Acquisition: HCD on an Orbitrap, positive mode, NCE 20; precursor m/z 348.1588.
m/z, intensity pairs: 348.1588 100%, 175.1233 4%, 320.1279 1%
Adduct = [M+H]+
Formula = C17H22ClN5O
Smiles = C1CCCN1c1cc(CNc2ncc(Cl)c(OCC)n2)cc(C)n1
